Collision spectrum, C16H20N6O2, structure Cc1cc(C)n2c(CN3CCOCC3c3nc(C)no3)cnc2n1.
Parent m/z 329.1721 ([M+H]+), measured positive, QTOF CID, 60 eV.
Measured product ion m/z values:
67.0291:26[C3H3N2+] 69.0449:184[C3H5N2+] 94.0651:35 98.0604:114[C5H8NO+] 107.0607:152[C6H7N2+] 108.0560:46[C5H6N3+] 119.0612:24 120.0596:41 121.0766:45 133.0769:35 141.0669:31[C6H9N2O2+] 147.0793:34 148.0877:999[C8H10N3+] 158.0721:55[C9H8N3+] 159.0788:30 160.0876:607[C9H10N3+]
